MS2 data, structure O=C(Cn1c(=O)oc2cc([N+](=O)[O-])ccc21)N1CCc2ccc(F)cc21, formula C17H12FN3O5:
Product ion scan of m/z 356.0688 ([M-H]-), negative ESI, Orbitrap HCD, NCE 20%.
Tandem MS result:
204.0459; I=100
219.0040; I=51 [C9H3N2O5-]
356.0682; I=49 [C17H11FN3O5-]
192.0170; I=23 [C8H4N2O4-]
312.0786; I=23 [C16H11FN3O3-]
191.0092; I=12 [C8H3N2O4-]
138.0191; I=11
163.0143; I=10 [C7H3N2O3-]
273.0674; I=4 [C17H9N2O2-]
309.0676; I=4 [C17H10FN2O3-]
328.0736; I=3 [C16H11FN3O4-]
136.0563; I=3 [C8H7FN-]
